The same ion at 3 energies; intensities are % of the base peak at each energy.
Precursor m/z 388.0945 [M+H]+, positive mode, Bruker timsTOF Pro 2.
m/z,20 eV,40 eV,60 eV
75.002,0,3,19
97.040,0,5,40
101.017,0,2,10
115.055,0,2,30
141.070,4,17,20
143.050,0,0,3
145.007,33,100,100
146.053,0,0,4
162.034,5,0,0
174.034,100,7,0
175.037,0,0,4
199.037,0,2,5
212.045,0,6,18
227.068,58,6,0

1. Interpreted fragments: 227.068 C12H10F3O+, 145.007 C4H5N2O2S+, 141.070 C11H9+
2. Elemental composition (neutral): C16H16F3N3O3S
3. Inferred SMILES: Cn1ccc(S(=O)(=O)N2CC=C(c3cccc(OC(F)(F)F)c3)CC2)n1
